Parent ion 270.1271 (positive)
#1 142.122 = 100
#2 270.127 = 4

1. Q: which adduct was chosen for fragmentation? [M+H]+
2. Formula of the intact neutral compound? C12H19N3O2S
3. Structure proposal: CC(C(=O)Nc1nccs1)N1CCC(CO)CC1
4. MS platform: Orbitrap ID-X
5. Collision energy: NCE 30
